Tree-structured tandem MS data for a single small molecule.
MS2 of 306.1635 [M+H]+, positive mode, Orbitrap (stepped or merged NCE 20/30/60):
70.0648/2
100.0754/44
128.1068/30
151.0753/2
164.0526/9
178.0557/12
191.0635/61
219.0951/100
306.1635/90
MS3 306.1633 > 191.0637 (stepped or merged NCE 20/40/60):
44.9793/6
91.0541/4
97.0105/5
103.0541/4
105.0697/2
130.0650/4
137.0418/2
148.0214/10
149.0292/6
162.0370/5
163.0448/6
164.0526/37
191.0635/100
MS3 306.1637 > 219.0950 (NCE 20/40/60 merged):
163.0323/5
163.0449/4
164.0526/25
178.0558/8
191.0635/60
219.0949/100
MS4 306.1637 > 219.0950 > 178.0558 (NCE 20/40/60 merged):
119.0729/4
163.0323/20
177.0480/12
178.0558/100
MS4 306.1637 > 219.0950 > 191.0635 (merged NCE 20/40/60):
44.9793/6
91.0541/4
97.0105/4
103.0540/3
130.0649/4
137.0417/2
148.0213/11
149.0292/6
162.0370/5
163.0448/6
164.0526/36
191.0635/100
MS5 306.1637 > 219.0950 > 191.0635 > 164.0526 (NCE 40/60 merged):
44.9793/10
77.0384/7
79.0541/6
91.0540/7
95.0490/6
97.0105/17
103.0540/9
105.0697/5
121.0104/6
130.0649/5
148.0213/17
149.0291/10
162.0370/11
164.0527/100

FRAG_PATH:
C16H24N3OS+ -(C6H13NO)-> C10H11N2S+
C16H24N3OS+ -(C4H9NO)-> C12H15N2S+ -(C3H5)-> C9H10N2S+
C16H24N3OS+ -(C4H9NO)-> C12H15N2S+ -(C2H4)-> C10H11N2S+ -(CHN)-> C9H10NS+
formula: C16H23N3OS
smiles: Cc1ccc2sc(NCCCN3CCOCC3)nc2c1C
